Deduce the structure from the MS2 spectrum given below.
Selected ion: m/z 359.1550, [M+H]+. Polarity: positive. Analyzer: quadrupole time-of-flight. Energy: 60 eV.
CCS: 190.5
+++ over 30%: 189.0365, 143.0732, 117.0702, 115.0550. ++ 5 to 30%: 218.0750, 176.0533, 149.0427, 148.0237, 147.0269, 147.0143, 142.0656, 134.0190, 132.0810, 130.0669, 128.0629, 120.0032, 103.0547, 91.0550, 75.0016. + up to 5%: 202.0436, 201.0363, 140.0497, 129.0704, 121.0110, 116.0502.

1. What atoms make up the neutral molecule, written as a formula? C18H22N4O2S
2. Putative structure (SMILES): CC(C)(C)C(=O)NCC(=O)Nc1nnc(C2(c3ccccc3)CC2)s1
